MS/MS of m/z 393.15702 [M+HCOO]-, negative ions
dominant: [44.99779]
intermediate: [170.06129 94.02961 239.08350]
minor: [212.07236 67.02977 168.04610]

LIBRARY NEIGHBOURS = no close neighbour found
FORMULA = C20H20N4O2
RDBE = 13
GROUPS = amide, benzene ring, pyridine, pyrazole
SMILES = O=C(NC1CC(Cn2cccn2)C1)c1ccc(Oc2cccnc2)cc1
INSTRUMENT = Orbitrap ID-X
COLLISION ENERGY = NCE 60
